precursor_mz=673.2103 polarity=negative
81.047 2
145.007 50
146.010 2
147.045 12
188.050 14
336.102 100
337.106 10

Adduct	[2M-H]-
Formula	C15H19N3O4S
Fragments	336.102 C15H18N3O4S-; 188.050 C6H10N3O2S-; 147.045 C9H7O2-; 145.007 C4H5N2O2S-
Smiles	CCN(C(Cc1ccccc1)C(=O)O)S(=O)(=O)c1cnn(C)c1
Name	2-(N-ethyl-1-methyl-1H-pyrazole-4-sulfonamido)-3-phenylpropanoic acid
Instrument	Bruker timsTOF Pro 2
Collision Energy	40 eV
Ccs	244.4
